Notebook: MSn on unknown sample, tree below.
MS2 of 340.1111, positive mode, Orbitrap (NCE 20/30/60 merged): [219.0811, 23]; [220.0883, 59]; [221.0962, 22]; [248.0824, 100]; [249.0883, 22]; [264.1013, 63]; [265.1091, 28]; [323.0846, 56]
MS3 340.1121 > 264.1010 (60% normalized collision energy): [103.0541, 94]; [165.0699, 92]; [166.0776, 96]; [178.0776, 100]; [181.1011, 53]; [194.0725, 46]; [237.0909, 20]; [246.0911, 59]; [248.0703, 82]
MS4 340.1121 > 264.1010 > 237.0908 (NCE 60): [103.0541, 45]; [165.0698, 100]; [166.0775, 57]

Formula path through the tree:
C18H18N3O2S+ -(CH4N2S)-> C17H14NO2+ -(CHN)-> C16H13O2+
Adduct	[M+H]+
Formula	C18H17N3O2S
Smiles	COc1cc2c(-c3ccccc3)c(C)oc2cc1C=NNC(N)=S
